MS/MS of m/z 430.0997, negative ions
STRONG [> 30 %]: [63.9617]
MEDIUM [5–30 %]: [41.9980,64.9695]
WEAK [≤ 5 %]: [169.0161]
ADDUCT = [M-H]-
CANDIDATE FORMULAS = C21H22ClN3O3S (-0.1 ppm), C14H22ClN9OS2 (-1.7 ppm), C17H20F3N5OS2 (+1.9 ppm), C18H29Cl2F2NS2 (-3.9 ppm), C18H22FNO8S (+4.5 ppm); 125 CHNOPSFCl formulas within 5 ppm
FORMULA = C21H22ClN3O3S
FRAGMENTS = 41.9980 CNO-
DIAGNOSTIC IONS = 41.9980 = cyanate
RDBE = 12
CLASS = Benzenoids > Benzene and substituted derivatives > Sulfanilides
SMILES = c1(CCNC(=O)c2ccc(Cl)c(N3CCCCS3(=O)=O)c2)c[nH]c2ccccc12
INSTRUMENT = Orbitrap ID-X
COLLISION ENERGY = 60% (normalized)
